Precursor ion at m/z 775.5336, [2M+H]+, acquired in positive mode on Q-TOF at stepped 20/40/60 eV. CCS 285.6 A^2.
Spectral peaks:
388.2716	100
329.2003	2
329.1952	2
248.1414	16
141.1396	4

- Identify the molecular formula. C21H33N5O2
- Anyone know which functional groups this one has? amide; lactam; tertiary amine; piperidine; pyrrolidine; imidazole
- SMILES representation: O=C(C1CCC(=O)N(CCC)C1c1cncn1C)N1CC2CCN(C)CC2C1
